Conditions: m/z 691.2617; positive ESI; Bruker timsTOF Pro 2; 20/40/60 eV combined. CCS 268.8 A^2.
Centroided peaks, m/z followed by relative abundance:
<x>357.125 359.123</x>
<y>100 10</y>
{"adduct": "[2M+Na]+", "formula": "C17H22N2O3S", "smiles": "COc1cc(C)c(C(C)C)cc1S(=O)(=O)Nc1cccc(C)n1", "name": "2-methoxy-4-methyl-N-(6-methylpyridin-2-yl)-5-(propan-2-yl)benzene-1-sulfonamide"}
